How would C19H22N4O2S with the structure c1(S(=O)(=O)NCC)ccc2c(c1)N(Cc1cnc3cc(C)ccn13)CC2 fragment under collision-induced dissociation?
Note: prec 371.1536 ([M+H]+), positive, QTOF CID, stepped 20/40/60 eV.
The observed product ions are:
[92.0500=2 93.0577=3 131.0720=4 133.0772=9 145.0770=82 146.0847=66 239.0860=8 371.1541=100]
